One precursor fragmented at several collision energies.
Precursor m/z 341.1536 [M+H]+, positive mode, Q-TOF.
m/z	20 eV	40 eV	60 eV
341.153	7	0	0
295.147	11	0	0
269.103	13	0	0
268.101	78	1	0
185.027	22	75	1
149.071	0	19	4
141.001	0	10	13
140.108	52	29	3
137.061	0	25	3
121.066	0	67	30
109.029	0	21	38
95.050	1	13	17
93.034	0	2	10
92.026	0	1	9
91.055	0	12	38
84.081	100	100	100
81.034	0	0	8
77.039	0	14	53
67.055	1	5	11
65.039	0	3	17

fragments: 295.147 C15H23N2O2S+; 268.101 C13H18NO3S+; 185.027 C8H9O3S+; 141.001 C6H5O2S+; 140.108 C8H14NO+; 121.066 C8H9O+; 95.050 C6H7O+; 91.055 C7H7+
formula: C16H24N2O4S
name: 1-(4-ethoxybenzenesulfonamido)-N-ethylcyclopentane-1-carboxamide
smiles: CCNC(=O)C1(NS(=O)(=O)c2ccc(OCC)cc2)CCCC1
